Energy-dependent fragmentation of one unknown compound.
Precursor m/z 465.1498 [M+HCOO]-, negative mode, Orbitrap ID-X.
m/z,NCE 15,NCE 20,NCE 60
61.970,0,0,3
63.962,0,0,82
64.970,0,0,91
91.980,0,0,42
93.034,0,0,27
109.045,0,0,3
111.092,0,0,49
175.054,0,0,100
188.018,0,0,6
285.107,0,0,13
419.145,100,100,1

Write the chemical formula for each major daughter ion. 419.145 C21H24FN2O4S-, 111.092 C6H11N2-, 93.034 C6H5O-, 91.980 CH2NO2S-, 64.970 HO2S-, 63.962 O2S-. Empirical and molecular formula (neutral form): C21H25FN2O4S. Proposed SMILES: O=C(COc1ccccc1)N1CCC(CNS(=O)(=O)Cc2cccc(F)c2)CC1.
